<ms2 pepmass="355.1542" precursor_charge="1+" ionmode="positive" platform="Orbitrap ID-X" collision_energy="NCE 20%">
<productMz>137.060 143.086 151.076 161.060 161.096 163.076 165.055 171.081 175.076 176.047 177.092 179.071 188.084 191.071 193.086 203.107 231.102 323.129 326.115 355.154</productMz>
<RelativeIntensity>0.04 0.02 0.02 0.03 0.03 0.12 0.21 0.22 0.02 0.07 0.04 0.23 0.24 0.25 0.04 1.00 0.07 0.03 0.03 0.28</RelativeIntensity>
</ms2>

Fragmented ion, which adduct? [M+H]+
MONOISOTOPIC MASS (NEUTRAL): 354.1467
Q: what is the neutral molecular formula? C21H22O5
Compound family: 2-arylbenzofuran flavonoids
Inferred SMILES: CC=Cc1cc(OC)c2c(c1)C(C)C(c1cc(OC)c3c(c1)OCO3)O2
